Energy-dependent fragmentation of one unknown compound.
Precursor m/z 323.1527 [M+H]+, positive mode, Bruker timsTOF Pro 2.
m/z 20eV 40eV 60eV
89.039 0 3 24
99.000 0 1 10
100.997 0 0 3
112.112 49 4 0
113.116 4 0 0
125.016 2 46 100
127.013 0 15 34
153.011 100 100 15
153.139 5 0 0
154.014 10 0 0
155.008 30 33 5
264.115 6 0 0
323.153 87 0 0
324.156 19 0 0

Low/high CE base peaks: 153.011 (C8H6ClO+) / 125.016 (C7H6Cl+).
Question: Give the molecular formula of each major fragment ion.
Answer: 153.011 C8H6ClO+, 125.016 C7H6Cl+, 112.112 C7H14N+, 89.039 C7H5+
Question: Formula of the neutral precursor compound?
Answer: C17H23ClN2O2
Question: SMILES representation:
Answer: CC(=O)NC(C)C1CCN(C(=O)c2cccc(Cl)c2C)CC1
Question: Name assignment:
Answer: N-{1-[1-(3-chloro-2-methylbenzoyl)piperidin-4-yl]ethyl}acetamide
